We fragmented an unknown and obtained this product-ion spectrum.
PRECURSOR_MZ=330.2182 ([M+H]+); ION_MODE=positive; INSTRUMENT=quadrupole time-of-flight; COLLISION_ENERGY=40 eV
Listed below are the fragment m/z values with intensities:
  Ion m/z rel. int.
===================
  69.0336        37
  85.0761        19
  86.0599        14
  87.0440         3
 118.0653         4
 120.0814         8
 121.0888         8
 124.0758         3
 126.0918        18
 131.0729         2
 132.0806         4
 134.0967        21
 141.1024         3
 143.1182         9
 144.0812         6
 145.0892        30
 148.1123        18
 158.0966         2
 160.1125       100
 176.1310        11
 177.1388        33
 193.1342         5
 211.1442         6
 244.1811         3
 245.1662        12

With [M+H]+ as the ion type, we get M = 330.2182 - 1.0073 = 329.2109.
20 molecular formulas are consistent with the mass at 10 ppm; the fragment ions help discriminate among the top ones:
C12H27N9S -0.3 ppm, 71%
C19H27N3O2 +1.8 ppm, 100%
C12H24FN9O +6.5 ppm, 97%
C14H25F2N7 -9.2 ppm, 69%
C15H23N9 +10.0 ppm, 71%
Best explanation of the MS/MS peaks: C19H27N3O2 (+1.8 ppm, RDBE 8).
Consistent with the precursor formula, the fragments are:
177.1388 C11H17N2+, loss of C8H11NO2
160.1125 C11H14N+, loss of C8H14N2O2
145.0892 C10H11N+, loss of C9H17N2O2
134.0967 C9H12N+, loss of C10H16N2O2
69.0336 C4H5O+, loss of C15H23N3O
Interpreted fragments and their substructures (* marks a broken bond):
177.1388 *N1Cc2ccccc2N(C)CC1C
160.1125 *Cc1ccccc1N(C)CC(*)C
145.0892 *c1ccccc1N(C)CC(*)C
134.0967 *Cc1ccccc1N(C)C*
Hit: N-[4-(1,3-dimethyl-2,3,4,5-tetrahydro-1H-1,4-benzodiazepin-4-yl)-4-oxobutyl]cyclopropanecarboxamide, C19H27N3O2, CC1CN(C)c2ccccc2CN1C(=O)CCCNC(=O)C1CC1
